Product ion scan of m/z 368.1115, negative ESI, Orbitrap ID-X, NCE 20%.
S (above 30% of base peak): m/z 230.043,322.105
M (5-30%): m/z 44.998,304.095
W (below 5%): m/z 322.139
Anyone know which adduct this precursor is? [M+HCOO]-
Monoisotopic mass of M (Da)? 323.1133
Possible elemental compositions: C17H16F3NO2 (-0.1 ppm), C7H14F5N7O2 (+1.2 ppm), C11H22Cl2F3N3 (-3.1 ppm), C20H18FNS (-3.4 ppm); 29 CHNOPSFCl formulas within 5 ppm
What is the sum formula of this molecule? C17H16F3NO2
Inferred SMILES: OC(CNC(=O)c1cccc(C(F)(F)F)c1)Cc1ccccc1
